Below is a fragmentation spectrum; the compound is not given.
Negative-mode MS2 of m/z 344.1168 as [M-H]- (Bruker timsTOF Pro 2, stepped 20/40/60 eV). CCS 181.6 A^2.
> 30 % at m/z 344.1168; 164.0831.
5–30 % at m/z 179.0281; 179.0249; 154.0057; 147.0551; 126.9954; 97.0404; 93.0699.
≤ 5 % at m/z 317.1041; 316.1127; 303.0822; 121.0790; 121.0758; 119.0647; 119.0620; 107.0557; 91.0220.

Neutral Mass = 345.1244
Precursor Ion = C18H19ClN3O2-
Fragments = 316.1127 C18H19ClNO2-, 179.0281 C10H8ClO-, 164.0831 C8H10N3O-, 154.0057 C7H5ClNO-, 147.0551 C8H7N2O-, 126.9954 C6H4ClO-, 97.0404 C4H5N2O-, 93.0699 C7H9-
Neutral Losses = N2 (nitrogen) to 316.1127
Formula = C18H20ClN3O2
Rdbe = 10
Groups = amide; benzene ring; aryl chloride; alkyne
Smiles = C#CCCC1(CCC(=O)NC2CCCOc3c(Cl)cccc32)N=N1
